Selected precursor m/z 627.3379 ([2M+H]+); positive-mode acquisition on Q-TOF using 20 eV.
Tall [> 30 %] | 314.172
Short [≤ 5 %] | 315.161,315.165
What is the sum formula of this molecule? C15H19N7O.
